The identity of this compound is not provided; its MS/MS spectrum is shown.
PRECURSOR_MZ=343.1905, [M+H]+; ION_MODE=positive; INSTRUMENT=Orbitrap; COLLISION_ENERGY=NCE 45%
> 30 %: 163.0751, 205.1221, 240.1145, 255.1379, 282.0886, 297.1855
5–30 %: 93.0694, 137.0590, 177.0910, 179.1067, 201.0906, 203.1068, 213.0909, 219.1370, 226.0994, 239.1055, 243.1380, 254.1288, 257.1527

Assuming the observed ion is [M+H]+, M is 343.1905 - 1.0073 = 342.1832 Da.
Of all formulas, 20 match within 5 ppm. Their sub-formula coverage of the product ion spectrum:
C21H26O4 +0.3 ppm, 90%
C14H26N6O2S -1.7 ppm, 84%
C14H23FN6O3 +4.8 ppm, 81%
C21H26O4 explains m/z 257.1527 as C17H21O2+, a fragment for which C14H26N6O2S has no subformula.
Fragment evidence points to C21H26O4; deviation +0.3 ppm, 9 rings plus double bonds.
Explaining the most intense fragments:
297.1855 C20H25O2+, loss of formic acid (or H2O + CO) (CH2O2)
255.1379 C17H19O2+, loss of C4H8O2
240.1145 C16H16O2+, loss of C5H11O2
205.1221 C13H17O2+, loss of C8H10O2
163.0751 C10H11O2+, loss of C11H16O2
Substructures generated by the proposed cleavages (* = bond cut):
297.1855 *CC1=C(*)CCC2(C)c3c(O)cc(C(C)C)c(OC)c3CCC12
Record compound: Neotriptophenolide [C21H26O4] COc1c(C(C)C)cc(O)c2c1CCC1C3=C(CCC21C)C(=O)OC3
Positional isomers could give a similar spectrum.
